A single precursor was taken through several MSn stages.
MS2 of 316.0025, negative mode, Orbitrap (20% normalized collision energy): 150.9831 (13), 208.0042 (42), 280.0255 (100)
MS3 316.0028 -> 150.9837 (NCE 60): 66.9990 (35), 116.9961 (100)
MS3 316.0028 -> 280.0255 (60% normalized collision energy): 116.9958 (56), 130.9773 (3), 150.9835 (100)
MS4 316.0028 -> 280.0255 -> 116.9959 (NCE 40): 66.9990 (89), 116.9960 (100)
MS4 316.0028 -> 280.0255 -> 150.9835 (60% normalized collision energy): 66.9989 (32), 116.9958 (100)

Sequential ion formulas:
C10H10ClF3NO3S- -(C5H8ClNO3)-> C5H2F3S-
C10H10ClF3NO3S- -(ClH)-> C10H9F3NO3S- -(C5H7NO3)-> C5H2F3S-
- Fragmented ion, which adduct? [M+Cl]-
- Best-fit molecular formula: C10H10F3NO3S
- Enter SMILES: CN(CCC(=O)O)C(=O)c1ccsc1C(F)(F)F
